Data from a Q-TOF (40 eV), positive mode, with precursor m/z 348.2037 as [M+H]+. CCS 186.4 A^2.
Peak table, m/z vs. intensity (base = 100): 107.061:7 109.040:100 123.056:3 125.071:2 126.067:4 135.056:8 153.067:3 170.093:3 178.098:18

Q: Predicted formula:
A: C17H25N5O3
Q: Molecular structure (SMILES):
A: CCC(CC)n1nc(C)cc1C(=O)NC1COCC1Oc1cn[nH]c1
